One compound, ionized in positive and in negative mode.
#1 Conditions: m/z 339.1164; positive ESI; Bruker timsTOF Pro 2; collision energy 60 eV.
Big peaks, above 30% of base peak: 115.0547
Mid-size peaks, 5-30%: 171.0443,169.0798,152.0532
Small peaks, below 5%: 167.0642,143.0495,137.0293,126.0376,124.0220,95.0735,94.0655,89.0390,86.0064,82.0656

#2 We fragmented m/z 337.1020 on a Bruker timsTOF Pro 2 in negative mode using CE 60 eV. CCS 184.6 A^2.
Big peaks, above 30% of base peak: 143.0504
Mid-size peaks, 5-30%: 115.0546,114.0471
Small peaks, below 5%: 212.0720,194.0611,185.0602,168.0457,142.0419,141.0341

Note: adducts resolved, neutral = 338.1091 from 339.1164 as [M+H]+; 338.1093 from 337.1020 as [M-H]-.
Formula	C19H18N2O2S
Fragments	from the [M-H]- precursor, 143.0504 C10H7O-; 142.0419 C10H6O-; 115.0546 C9H7-; 114.0471 C9H6-
Smiles	O=C(c1cc2ccccc2cc1O)N1CCC(c2nccs2)CC1
Name	3-[4-(1,3-thiazol-2-yl)piperidine-1-carbonyl]naphthalen-2-ol
